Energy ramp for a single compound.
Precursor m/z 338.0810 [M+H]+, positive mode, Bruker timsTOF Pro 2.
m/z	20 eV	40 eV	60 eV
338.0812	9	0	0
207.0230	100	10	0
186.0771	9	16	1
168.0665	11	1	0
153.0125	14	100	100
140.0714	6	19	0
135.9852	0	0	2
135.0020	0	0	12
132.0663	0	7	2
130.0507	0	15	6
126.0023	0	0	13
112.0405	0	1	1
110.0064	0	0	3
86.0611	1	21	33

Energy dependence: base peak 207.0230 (C9H7N2O2S+) at low CE -> 153.0125 (C6H5N2OS+) at high CE.
1. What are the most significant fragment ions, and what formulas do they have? 207.0230 C9H7N2O2S+, 186.0771 C8H12NO4+, 168.0665 C8H10NO3+, 153.0125 C6H5N2OS+, 140.0714 C7H10NO2+, 135.0020 C6H3N2S+, 130.0507 C5H8NO3+, 86.0611 C4H8NO+
2. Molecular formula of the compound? C14H15N3O5S
3. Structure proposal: O=C(O)C1COCCN1C(=O)CCn1cnc2sccc2c1=O
